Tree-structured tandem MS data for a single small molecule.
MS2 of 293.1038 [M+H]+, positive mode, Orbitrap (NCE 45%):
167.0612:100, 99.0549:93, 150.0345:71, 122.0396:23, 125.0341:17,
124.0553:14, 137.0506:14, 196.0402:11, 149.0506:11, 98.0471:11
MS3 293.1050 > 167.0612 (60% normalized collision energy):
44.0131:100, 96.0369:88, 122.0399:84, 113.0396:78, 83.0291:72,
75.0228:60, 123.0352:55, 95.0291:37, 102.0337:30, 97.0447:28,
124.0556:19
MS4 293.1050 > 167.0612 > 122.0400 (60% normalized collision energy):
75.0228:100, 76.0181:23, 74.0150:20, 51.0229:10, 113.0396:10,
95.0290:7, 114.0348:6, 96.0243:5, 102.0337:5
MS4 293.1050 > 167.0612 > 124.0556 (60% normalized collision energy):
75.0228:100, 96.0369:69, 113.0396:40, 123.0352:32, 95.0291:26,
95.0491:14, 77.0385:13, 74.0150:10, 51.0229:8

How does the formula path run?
C13H14FN4O3+ -(C5H6N2O2)-> C8H8FN2O+ -(CH3NO)-> C7H5FN+
C13H14FN4O3+ -(C5H6N2O2)-> C8H8FN2O+ -(CHNO)-> C7H7FN+
What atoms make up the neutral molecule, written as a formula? C13H13FN4O3
Elucidated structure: Cc1cc(NC(=O)CNc2ccc(F)c(C(N)=O)c2)no1
